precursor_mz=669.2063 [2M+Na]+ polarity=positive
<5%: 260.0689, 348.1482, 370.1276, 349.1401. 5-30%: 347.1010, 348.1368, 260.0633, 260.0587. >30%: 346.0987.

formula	C15H15F2N3O3
fragments	260.0633 C13H8F2N3O+
rdbe	9
smiles	Cc1cc(F)c(C(=O)Nc2cnn(C(C)(C)C(=O)O)c2)cc1F
instrument	Bruker timsTOF Pro 2
collision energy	20/40/60 eV combined
ccs	247.5
